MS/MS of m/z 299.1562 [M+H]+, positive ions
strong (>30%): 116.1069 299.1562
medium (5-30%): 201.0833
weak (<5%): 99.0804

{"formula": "C15H20F2N2O2", "precursor_ion": "C15H21F2N2O2+", "fragments": "201.0833 C9H11F2N2O+, 116.1069 C6H14NO+", "smiles": "CC1(C)OCCC1NC(=O)NCc1ccc(C(F)F)cc1", "instrument": "Orbitrap ID-X", "collision_energy": "15% (normalized)"}
